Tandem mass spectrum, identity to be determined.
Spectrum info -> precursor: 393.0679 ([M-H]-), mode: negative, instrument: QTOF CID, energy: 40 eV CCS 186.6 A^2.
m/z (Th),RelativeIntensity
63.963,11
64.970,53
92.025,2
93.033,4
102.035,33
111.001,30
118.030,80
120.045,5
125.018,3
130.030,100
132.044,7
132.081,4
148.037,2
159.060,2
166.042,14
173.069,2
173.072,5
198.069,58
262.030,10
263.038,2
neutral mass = 394.0754
precursor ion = C18H18ClN2O4S-
fragments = 198.069 C10H13ClNO-, 166.042 C9H9ClN-, 130.030 C8H4NO-, 118.030 C7H4NO-, 111.001 C6H4Cl-, 102.035 C7H4N-, 64.970 HO2S-, 63.963 O2S-
formula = C18H19ClN2O4S
rdbe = 10
groups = alcohol, sulfonamide, benzene ring, aryl chloride
smiles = O=S(=O)(Cc1noc2ccccc12)N(CCCO)Cc1cccc(Cl)c1
